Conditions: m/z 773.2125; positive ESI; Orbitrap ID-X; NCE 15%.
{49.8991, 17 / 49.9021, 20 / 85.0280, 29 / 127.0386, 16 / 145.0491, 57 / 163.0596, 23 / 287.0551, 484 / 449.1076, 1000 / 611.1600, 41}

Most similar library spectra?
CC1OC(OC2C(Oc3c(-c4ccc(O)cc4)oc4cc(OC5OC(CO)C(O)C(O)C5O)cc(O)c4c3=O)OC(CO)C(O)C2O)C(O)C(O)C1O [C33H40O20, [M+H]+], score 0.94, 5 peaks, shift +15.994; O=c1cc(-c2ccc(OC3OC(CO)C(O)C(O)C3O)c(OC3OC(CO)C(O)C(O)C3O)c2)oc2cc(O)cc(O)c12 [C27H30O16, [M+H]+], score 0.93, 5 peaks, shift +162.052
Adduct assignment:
[M+H]+
What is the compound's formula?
C33H40O21
Predicted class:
Phenylpropanoids and polyketides / Flavonoids
Origin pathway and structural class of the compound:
Shikimates and Phenylpropanoids > Flavonoids > Flavonols
Compound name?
Kaempferol 3-sophoroside-7-glucoside
Structure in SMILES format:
O=c1c(OC2OC(CO)C(O)C(O)C2OC2OC(CO)C(O)C(O)C2O)c(-c2ccc(O)cc2)oc2cc(OC3OC(CO)C(O)C(O)C3O)cc(O)c12
It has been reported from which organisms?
Equisetum ramosissimum, Crocus sativus, Brassica napus, Equisetum hyemale and others
